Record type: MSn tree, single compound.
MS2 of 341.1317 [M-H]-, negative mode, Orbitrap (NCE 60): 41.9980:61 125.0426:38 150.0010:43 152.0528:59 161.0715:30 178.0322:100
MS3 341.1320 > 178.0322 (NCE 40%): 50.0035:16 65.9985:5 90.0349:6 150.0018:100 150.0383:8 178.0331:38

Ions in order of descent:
C19H21N2O2S- -(C10H13NO)-> C9H8NOS-
Question: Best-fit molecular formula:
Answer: C19H22N2O2S
Question: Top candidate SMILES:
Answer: CCC(C(=O)Nc1sc2c(c1C(N)=O)CCCC2)c1ccccc1
